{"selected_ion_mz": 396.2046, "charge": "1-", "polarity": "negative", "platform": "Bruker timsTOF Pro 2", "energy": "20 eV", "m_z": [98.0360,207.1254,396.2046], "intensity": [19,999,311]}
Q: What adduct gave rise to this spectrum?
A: [M-H]-
Q: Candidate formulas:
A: C21H27N5O3 (+1.2 ppm), C15H33Cl2N7O (-1.2 ppm), C19H29F2N5S (+1.8 ppm), C18H37Cl2N3S (+8.4 ppm); 53 CHNOPSFCl formulas within 10 ppm
Q: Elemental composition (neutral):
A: C21H27N5O3
Q: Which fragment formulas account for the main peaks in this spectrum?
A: 207.1254 C10H15N4O-
Q: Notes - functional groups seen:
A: urea; benzene ring; pyrrolidine
Q: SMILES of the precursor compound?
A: Cn1c(C2C(C3CC3)CCN2C(=O)NCc2ccc3c(c2)COCC3)n[nH]c1=O
